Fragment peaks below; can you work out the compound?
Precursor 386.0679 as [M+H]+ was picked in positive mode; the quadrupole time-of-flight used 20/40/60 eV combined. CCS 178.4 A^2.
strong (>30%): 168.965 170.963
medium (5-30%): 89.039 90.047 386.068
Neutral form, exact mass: 385.0601
Parent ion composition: C16H19BrF2N3O+
What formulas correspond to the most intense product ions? 168.965 C7H6Br+, 89.039 C7H5+
Formula: C16H18BrF2N3O
Anyone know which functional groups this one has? amide; benzene ring; pyrazole; aryl bromide
Translate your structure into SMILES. FC(F)c1ccn(CC(=O)N(CCC)Cc2ccccc2Br)n1
Proper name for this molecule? N-[(2-bromophenyl)methyl]-2-[3-(difluoromethyl)-1H-pyrazol-1-yl]-N-propylacetamide
